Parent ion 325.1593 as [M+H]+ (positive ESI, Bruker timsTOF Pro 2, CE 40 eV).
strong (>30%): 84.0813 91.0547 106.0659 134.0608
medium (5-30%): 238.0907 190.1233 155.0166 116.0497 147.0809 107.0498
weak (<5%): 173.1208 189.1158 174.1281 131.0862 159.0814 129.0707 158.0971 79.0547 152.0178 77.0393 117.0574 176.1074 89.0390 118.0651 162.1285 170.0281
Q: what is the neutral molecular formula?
C16H24N2O3S
What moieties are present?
amide; sulfonamide; benzene ring; piperidine
Connectivity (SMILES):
c1(CNC(=O)CCC)cccc(S(=O)(=O)N2CCCCC2)c1
